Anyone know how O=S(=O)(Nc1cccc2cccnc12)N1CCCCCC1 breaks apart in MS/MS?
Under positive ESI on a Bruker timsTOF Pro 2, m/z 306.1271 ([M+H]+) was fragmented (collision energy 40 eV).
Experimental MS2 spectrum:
# Mid
116.050
# High
100.113 [C6H14N+], 143.061 [C9H7N2+]
CCS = 166.8
